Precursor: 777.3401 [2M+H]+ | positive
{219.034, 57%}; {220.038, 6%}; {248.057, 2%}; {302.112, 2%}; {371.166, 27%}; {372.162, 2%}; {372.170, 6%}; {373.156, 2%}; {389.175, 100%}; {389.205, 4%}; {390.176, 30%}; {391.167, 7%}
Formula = C20H25ClN4O2
Smiles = Cc1cc(C(=O)N2CCC3(CC2)COC(CN)C3)nn1-c1ccccc1Cl
Instrument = Bruker timsTOF Pro 2
Collision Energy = 60 eV
Ccs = 274.9
